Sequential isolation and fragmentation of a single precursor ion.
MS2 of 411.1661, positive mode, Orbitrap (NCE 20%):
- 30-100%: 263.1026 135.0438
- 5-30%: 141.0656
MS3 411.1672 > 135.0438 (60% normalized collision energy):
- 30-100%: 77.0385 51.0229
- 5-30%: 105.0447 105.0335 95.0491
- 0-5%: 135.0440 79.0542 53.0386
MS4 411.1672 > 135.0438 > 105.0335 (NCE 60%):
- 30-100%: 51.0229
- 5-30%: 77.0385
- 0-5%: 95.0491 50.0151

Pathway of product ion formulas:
C21H23N4O5+ -(C13H16N4O3)-> C8H7O2+ -(CH2O)-> C7H5O+
What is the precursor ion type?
[M+H]+
From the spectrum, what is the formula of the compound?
C21H22N4O5
What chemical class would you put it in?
Organic acids and derivatives > Carboxylic acids and derivatives > Amino acids, peptides, and analogues
Name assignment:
N-{4-[(1,3-benzodioxol-5-ylmethyl)amino]-4-oxobutyl}-3-hydroxyquinoxaline-1(2H)-carboxamide
Deduced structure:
O=C(CCCNC(=O)N1CC(=O)Nc2ccccc21)NCc1ccc2c(c1)OCO2
